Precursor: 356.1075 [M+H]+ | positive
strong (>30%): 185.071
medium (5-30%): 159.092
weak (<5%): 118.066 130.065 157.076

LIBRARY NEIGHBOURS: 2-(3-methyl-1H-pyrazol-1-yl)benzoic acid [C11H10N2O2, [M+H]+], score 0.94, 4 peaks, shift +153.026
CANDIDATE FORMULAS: C11H21ClF3NO6 (-2.0 ppm), C18H17N3O3S (+3.3 ppm), C17H19ClFNO4 (+4.4 ppm); 92 CHNOPSFCl formulas within 10 ppm
FORMULA: C18H17N3O3S
FRAGMENTS: 185.071 C11H9N2O+; 159.092 C10H11N2+
SMILES: Cc1c(C(=O)Nc2cccc(S(C)(=O)=O)c2)cnn1-c1ccccc1
INSTRUMENT: Bruker timsTOF Pro 2
COLLISION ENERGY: 40 eV
CCS: 177.1
